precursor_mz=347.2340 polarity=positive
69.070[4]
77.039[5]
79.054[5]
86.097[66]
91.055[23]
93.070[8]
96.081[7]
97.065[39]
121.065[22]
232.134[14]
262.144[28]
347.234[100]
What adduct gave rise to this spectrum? [M+H]+. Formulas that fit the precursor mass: C20H30N2O3 (+3.1 ppm), C15H31ClN6O (+5.6 ppm), C17H34N2O3S (-6.6 ppm); 19 CHNOPSFCl formulas within 10 ppm. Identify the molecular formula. C20H30N2O3. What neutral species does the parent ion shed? C5H11N (piperidine) to 262.144. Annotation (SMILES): Cc1ccc(OCC(=O)NCC2(N3CCCCC3)CCOCC2)cc1. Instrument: Bruker timsTOF Pro 2. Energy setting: stepped 20/40/60 eV. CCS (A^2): 185.3.
